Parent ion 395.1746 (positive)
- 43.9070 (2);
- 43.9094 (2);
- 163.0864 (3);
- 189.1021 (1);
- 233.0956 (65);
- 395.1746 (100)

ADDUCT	[M+H]+
NEUTRAL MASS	394.1675
CANDIDATE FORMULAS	C16H28F2N4OS2 (+0.2 ppm), C18H26N4O4S (-0.4 ppm), C23H26ClF3 (-0.5 ppm), C19H19FN8O (+1.9 ppm), C15H27FN4O5S (-3.3 ppm); 56 CHNOPSFCl formulas within 5 ppm
FORMULA	C18H26N4O4S
SMILES	Cc1nn(CCNC(=O)C2CCN(S(C)(=O)=O)CC2)c(C)c1-c1ccco1
INSTRUMENT	Orbitrap ID-X
COLLISION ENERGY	20% (normalized)
